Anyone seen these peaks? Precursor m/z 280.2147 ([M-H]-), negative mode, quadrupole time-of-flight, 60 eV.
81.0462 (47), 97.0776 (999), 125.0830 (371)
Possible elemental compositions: C14H27N5O (+1.5 ppm), C11H28FN5O2 (-2.6 ppm). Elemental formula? C14H27N5O. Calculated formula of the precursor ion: C14H26N5O-. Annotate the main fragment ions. 125.0830 C5H9N4-. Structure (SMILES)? CC(C(=O)NC(C)C(C)(C)C)n1nnnc1C(C)(C)C. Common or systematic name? 2-(5-tert-butyl-1H-1,2,3,4-tetrazol-1-yl)-N-(3,3-dimethylbutan-2-yl)propanamide.
